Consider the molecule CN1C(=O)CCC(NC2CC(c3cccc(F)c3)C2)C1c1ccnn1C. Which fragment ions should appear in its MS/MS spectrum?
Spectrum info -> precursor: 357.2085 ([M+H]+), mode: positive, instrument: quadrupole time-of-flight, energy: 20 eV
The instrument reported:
357.209 100
178.098 83
149.077 52
190.098 33
326.167 25
284.156 21
272.157 12
209.140 9
150.103 7
192.115 6
232.114 4
180.114 3
